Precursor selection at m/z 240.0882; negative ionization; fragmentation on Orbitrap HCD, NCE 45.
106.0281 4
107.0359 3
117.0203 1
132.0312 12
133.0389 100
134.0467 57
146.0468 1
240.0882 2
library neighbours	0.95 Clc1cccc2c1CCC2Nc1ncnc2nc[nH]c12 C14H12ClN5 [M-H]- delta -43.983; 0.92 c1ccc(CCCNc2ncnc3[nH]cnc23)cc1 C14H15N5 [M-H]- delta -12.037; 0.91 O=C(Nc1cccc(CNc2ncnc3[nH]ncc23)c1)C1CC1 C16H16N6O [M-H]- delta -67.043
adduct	[M-H]-
candidate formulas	C12H19NS2 (-1.7 ppm), C11H15NO5 (+1.9 ppm), C9H17F2NO2S (+2.8 ppm), C8H16FNO6 (-2.9 ppm), C12H11N5O (-3.7 ppm); 6 CHNOPSFCl formulas within 5 ppm
formula	C12H11N5O
precursor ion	C12H10N5O-
diagnostic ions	134.0467 = deprotonated adenine
class	Imidazopyrimidines / Purines and purine derivatives
smiles	Oc1cccc(CNc2ncnc3nc[nH]c23)c1
